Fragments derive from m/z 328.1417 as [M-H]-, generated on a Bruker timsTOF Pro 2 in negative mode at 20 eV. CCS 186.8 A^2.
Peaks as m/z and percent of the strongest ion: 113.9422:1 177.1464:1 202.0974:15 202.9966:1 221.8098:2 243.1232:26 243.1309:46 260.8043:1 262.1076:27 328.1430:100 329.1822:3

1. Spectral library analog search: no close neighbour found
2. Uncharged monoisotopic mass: 329.1488
3. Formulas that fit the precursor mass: C16H19N5O3 (+0.6 ppm), C12H24FNO8 (+1.2 ppm), C9H24FN7OS2 (+6.7 ppm), C14H26F3NS2 (+9.4 ppm); 39 CHNOPSFCl formulas within 10 ppm
4. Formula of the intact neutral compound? C16H19N5O3
5. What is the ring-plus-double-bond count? 10
6. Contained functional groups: amide; lactam; pyrazole
7. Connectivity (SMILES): c1(C)cc(C(=O)NC2CC(=O)N(C3CC3)C2c2ccnn2C)on1
